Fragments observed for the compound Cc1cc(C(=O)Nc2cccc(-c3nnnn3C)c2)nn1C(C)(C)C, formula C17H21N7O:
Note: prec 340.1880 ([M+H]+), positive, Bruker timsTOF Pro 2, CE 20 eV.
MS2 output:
# m/z|Intensität
284.125|100
109.040|44
241.108|14
227.095|11
340.185|7
165.099|5
177.104|5
256.119|4
238.112|3
241.098|3
241.117|3
